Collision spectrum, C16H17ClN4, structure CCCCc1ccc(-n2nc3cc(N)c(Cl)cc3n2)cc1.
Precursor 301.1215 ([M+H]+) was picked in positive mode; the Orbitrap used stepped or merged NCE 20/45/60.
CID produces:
MEDIUM [5–30 %]: 91.0542 [C7H7+],92.0493,195.0920,216.0451,223.0982 [C13H11N4+],245.0588 [C12H10ClN4+],266.1528 [C16H18N4+]
TALL [> 30 %]: 301.1214 [C16H18ClN4+]
